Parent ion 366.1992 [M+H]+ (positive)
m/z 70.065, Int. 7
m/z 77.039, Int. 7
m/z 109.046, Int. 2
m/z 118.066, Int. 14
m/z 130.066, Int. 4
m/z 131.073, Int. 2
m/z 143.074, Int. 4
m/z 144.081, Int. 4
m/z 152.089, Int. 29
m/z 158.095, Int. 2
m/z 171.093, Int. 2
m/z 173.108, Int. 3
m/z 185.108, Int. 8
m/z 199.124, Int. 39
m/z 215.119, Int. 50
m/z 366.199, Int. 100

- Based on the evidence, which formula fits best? C19H25F2N3O2
- Determine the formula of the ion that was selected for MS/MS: C19H26F2N3O2+
- Signature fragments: 77.039 = phenyl
- Detected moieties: tertiary amine; benzene ring; morpholine; pyrazole
- What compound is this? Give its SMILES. O(CCN1CCOCC1c1c(C)nn(-c2ccccc2)c1C)CC(F)F
- MS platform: Bruker timsTOF Pro 2
- CE: 20/40/60 eV combined
- Collision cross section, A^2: 184.8
